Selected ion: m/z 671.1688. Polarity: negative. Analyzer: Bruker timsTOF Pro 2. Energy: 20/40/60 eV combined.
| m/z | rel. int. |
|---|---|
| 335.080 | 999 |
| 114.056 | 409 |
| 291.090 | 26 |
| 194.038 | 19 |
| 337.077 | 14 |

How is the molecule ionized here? [2M-H]-
What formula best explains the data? C16H17ClN2O4
Exercise: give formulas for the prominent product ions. 335.080 C16H16ClN2O4-; 114.056 C5H8NO2-
Q: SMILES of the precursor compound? O=C(O)C1CCN(C(=O)C2CCN(c3ccc(Cl)cc3)C2=O)C1
